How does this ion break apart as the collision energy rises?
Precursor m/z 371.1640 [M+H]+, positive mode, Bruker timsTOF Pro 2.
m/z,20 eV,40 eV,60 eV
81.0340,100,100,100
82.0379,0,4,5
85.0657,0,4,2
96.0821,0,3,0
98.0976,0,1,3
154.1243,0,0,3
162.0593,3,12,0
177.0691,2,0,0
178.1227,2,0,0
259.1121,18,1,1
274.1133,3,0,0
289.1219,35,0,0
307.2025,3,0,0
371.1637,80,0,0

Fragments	289.1219 C12H21N2O4S+; 259.1121 C11H19N2O3S+; 162.0593 C6H12NO2S+; 81.0340 C5H5O+
Formula	C17H26N2O5S
Smiles	O=C(C1CCOCC1)N1CCCC(CS(=O)(=O)NCc2ccco2)C1
